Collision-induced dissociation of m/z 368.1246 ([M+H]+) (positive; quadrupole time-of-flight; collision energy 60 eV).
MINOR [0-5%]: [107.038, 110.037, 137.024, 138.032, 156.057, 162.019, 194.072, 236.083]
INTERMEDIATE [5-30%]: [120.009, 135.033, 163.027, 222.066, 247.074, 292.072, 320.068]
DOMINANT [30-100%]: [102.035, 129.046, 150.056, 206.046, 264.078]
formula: C19H17N3O5
smiles: COC(=O)c1cc(OC)c(OC)cc1NC(=O)c1cnc2ccccc2n1
name: methyl 4,5-dimethoxy-2-(quinoxaline-2-amido)benzoate
